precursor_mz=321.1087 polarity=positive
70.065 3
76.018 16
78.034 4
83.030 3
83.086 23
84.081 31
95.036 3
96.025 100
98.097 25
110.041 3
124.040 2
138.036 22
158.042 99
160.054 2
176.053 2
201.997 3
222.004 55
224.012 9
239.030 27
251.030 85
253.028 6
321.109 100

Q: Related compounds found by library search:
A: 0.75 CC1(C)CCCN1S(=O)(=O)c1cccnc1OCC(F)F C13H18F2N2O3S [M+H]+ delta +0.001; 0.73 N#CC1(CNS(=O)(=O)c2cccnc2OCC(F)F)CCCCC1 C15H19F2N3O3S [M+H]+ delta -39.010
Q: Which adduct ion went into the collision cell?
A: [M+H]+
Q: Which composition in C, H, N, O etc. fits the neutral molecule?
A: C13H18F2N2O3S
Q: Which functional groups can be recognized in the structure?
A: sulfonamide, pyridine, piperidine
Q: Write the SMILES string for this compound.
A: CC1CCCCN1S(=O)(=O)c1cccnc1OCC(F)F
Q: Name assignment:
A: 2-(2,2-difluoroethoxy)-3-[(2-methylpiperidin-1-yl)sulfonyl]pyridine
Q: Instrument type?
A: Bruker timsTOF Pro 2
Q: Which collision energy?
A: 20/40/60 eV combined
Q: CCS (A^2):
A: 157.5
